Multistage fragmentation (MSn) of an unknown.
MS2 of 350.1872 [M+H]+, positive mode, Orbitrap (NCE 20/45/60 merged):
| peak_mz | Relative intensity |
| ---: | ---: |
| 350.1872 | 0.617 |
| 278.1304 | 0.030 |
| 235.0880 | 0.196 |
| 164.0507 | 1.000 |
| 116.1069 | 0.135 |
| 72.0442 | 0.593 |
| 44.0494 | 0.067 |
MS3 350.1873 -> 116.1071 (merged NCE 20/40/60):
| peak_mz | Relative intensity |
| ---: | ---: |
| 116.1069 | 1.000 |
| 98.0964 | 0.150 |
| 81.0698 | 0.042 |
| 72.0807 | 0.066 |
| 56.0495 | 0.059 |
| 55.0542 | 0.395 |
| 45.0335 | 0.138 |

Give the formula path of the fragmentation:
C18H25FN3O3+ -(C12H11FN2O2)-> C6H14NO+
Question: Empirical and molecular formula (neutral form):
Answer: C18H24FN3O3
Question: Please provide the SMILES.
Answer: CC1(C)CN(CCNC(=O)C2CC(=O)Nc3cc(F)ccc32)CCO1
